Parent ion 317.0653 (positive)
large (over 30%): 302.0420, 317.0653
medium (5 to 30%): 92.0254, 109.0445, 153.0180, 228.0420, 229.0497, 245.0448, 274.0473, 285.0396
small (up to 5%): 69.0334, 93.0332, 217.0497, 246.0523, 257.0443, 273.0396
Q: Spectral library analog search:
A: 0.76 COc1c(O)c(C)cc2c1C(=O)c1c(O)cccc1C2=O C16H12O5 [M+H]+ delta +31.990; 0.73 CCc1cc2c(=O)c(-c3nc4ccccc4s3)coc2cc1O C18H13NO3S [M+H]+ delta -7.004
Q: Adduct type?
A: [M+H]+
Q: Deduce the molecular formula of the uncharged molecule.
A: C16H12O7
Q: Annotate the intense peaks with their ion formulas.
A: 302.0420 C15H10O7+, 274.0473 C14H10O6+, 153.0180 C7H5O4+
Q: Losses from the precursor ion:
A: CH3 (a methyl radical) to 302.0420
Q: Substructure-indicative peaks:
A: 153.0180 = flavonoid A-ring RDA ion (1,3A+)
Q: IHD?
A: 11
Q: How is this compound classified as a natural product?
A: Shikimates and Phenylpropanoids > Flavonoids
Q: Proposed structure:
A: COc1ccc(-c2oc3cc(O)cc(O)c3c(=O)c2O)cc1O
Q: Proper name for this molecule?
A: Tamarixetin
Q: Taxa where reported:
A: Ginkgo biloba, Chromolaena odorata, Tamarix senegalensis, Tamarix nilotica, among others
Q: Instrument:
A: Orbitrap ID-X, MSn scans merged into one pseudo-MS2
Q: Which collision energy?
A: NCE 20/40/45/60 merged
